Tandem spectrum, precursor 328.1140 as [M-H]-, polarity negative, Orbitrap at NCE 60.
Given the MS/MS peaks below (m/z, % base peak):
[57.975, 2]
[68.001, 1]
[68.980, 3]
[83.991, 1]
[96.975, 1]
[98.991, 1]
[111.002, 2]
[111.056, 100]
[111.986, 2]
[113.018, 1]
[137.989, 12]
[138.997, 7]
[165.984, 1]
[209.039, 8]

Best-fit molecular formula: C14H20FN3O3S. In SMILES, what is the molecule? CC(C)C(=O)Nc1nc(CC(=O)N2CC(F)CC2CO)cs1.
